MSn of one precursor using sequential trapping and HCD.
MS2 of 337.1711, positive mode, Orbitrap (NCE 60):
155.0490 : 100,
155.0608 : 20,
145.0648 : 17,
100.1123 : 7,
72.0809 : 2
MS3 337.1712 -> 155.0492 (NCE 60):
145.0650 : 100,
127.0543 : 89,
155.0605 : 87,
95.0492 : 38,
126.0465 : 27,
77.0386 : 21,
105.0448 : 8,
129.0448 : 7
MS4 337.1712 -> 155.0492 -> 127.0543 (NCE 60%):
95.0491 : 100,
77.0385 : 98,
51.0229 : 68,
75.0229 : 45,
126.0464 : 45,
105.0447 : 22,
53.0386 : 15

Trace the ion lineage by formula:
C21H22FN2O+ -(C10H15FN2)-> C11H7O+ -(CO)-> C10H7+
Which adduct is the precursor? [M+H]+. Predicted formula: C21H21FN2O. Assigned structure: CN(C)C(CNC(=O)c1ccc2ccccc2c1)c1ccc(F)cc1.
